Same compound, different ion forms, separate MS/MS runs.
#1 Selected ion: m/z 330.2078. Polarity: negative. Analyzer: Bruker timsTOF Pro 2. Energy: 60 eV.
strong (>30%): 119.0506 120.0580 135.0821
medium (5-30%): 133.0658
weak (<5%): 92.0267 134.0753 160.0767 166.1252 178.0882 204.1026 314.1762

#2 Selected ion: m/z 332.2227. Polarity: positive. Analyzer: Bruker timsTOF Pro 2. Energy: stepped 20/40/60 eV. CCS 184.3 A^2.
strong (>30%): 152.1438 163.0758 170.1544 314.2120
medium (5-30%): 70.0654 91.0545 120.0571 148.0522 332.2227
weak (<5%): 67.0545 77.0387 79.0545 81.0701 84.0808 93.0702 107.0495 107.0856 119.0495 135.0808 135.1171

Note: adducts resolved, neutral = 331.2151 from 330.2078 as [M-H]-, 331.2154 from 332.2227 as [M+H]+.
From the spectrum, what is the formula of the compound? C20H29NO3. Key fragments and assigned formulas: from the [M+H]+ precursor, 314.2120 C20H28NO2+, 170.1544 C10H20NO+, 163.0758 C10H11O2+, 152.1438 C10H18N+, 148.0522 C9H8O2+. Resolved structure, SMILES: C1CCN(C(=O)c2ccc(C(C)C)cc2O)C1C1CCCCC1O.
